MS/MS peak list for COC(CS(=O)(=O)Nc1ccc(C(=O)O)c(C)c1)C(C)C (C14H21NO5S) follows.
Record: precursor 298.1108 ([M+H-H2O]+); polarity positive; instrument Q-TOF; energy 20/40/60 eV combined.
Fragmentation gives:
strong (>30%): 104.0498 134.0606 196.0068 298.1117
medium (5-30%): 77.0393 106.0657 132.0445 266.0843
